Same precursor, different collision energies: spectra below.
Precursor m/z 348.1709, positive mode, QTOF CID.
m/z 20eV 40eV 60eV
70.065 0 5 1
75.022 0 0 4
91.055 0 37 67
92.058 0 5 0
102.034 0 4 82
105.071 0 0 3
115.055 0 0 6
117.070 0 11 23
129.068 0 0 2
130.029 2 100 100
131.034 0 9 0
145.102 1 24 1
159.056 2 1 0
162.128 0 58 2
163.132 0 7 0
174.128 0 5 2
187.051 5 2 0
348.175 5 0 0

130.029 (C8H4NO+) becomes the base peak at high energy, while 348.175 (C21H22N3O2+) holds that role at low energy.
{"adduct": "[M+H]+", "formula": "C21H21N3O2", "smiles": "N#Cc1ccc(C(=O)NCC(=O)N2CCCC2Cc2ccccc2)cc1"}
